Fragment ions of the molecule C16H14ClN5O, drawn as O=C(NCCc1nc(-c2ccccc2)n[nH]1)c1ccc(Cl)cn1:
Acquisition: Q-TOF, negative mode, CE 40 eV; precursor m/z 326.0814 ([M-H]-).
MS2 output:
up to 5%: 130.0658 326.0830 [C16H13ClN5O-]. 5 to 30%: 115.0420 170.0725 [C10H8N3-] 213.0781 [C11H9N4O-]. over 30%: 158.0722 [C9H8N3-].
